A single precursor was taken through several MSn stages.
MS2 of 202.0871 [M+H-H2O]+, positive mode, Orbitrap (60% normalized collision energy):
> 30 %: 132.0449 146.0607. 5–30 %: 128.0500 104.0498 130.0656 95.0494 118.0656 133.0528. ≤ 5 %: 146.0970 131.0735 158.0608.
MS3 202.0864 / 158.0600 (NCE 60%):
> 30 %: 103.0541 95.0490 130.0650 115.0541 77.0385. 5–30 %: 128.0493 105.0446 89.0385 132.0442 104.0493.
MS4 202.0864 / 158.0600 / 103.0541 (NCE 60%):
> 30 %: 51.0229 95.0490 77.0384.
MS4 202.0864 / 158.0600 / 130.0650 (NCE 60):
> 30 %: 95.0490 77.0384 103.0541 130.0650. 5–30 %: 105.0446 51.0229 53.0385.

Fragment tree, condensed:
C12H12NO2+, minus C2H4O gives C10H8NO+, minus C2HNO gives C8H7+
C12H12NO2+, minus C2H4O gives C10H8NO+, minus CO gives C9H8N+
{"formula": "C12H13NO3", "smiles": "c1ccc2c(c1)NC(=O)C(CCC(=O)O)C2"}
